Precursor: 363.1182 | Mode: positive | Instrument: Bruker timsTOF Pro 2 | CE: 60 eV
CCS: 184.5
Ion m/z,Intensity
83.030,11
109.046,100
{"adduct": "[M+H]+", "candidate_formulas": "C18H19FN2O3S (+2.4 ppm), C15H24Cl2N4S (+2.9 ppm), C10H18N8O5S (-3.2 ppm); 117 CHNOPSFCl formulas within 10 ppm", "formula": "C18H19FN2O3S", "groups": "lactam; sulfonamide; benzene ring; aryl fluoride", "smiles": "CN(Cc1ccc(F)cc1)S(=O)(=O)c1ccc(N2CCCC2=O)cc1"}
